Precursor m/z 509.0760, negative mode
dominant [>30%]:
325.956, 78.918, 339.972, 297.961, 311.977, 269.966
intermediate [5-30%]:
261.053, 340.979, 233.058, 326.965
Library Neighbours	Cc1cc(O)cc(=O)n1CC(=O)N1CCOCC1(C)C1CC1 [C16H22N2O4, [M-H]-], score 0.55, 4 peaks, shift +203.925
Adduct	[M+Cl]-
Formula	C22H24BrFN4O2
Precursor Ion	C22H24BrClFN4O2-
Fragments	339.972 C15H7BrN3O2-; 325.956 C14H5BrN3O2-; 311.977 C14H7BrN3O-; 78.918 Br-
Instrument	Orbitrap ID-X
Collision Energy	NCE 60
